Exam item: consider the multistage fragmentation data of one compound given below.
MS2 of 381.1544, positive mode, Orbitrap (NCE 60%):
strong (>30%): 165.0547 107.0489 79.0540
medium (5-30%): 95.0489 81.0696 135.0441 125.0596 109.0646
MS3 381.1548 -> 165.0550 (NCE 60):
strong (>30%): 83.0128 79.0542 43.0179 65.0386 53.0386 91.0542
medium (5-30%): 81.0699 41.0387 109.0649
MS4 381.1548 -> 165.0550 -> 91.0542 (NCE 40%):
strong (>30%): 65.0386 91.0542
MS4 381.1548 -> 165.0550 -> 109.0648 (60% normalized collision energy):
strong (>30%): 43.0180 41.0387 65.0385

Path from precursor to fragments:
C19H25O8+ -(C10H16O5)-> C9H9O3+ -(C2H2O3)-> C7H7+
C19H25O8+ -(C10H16O5)-> C9H9O3+ -(C2O2)-> C7H9O+
How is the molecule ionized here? [M+H]+. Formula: C19H24O8. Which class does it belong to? Benzenoids > Benzene and substituted derivatives > Benzoic acids and derivatives. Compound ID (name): methyl 2-(4,5-dihydroxy-6-methoxy-3,6-dimethyl-2-oxocyclohex-3-en-1-yl)oxy-4-hydroxy-3,6-dimethylbenzoate. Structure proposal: COC(=O)c1c(C)cc(O)c(C)c1OC1C(=O)C(C)=C(O)C(O)C1(C)OC.
